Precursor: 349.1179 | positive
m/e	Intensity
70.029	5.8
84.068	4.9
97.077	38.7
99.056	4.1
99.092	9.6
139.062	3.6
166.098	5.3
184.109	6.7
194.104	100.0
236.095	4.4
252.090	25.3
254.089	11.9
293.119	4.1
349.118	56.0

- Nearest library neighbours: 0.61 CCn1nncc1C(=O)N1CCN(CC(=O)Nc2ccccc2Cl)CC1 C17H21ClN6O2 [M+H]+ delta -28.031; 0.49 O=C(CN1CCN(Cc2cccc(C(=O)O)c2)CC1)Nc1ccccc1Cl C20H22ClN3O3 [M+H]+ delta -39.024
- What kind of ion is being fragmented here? [M+H]+
- Suggest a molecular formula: C15H17ClN6O2
- Major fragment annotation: 252.090 C12H15ClN3O+; 194.104 C8H12N5O+; 99.092 C5H11N2+; 97.077 C5H9N2+; 70.029 C3H4NO+
- Connectivity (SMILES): O=C(CN1CCN(C(=O)c2c[nH]nn2)CC1)Nc1ccccc1Cl
- Instrument: Bruker timsTOF Pro 2
- Collision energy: 20 eV
- CCS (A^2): 185.6
